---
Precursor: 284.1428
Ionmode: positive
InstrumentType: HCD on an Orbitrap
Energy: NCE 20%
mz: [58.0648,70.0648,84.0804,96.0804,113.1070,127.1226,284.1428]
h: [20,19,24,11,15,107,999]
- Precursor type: [M+H]+
- So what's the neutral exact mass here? 283.1354
- Formulas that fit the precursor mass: C13H21N3O2S (+0.3 ppm), C12H23ClFNO3 (+1.7 ppm), C21H17N (-2.0 ppm), C11H23FNO4P (+2.3 ppm); 10 CHNOPSFCl formulas within 5 ppm
- Composition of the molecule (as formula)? C13H21N3O2S
- Write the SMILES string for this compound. S(=O)(=O)(NCC1CN(C)CCN1C)c1ccccc1
